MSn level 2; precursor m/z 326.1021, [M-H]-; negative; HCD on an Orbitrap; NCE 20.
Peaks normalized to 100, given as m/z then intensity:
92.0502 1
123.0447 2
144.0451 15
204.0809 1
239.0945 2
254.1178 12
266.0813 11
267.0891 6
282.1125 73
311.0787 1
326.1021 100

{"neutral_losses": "CO2 (carbon dioxide) to 282.1125", "formula": "C18H17NO5", "smiles": "COc1ccc(C=CC(=O)Nc2ccccc2C(=O)O)cc1OC", "name": "tranilast"}
